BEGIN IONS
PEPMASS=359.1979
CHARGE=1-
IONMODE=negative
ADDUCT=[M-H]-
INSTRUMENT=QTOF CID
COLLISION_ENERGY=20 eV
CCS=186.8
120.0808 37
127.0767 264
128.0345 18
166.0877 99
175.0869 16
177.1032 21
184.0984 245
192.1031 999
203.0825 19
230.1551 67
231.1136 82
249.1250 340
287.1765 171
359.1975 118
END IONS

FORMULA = C20H28N2O4
SMILES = Cc1cccc(C)c1NC(=O)CNC(=O)C(C)OC(=O)C1CCCCC1
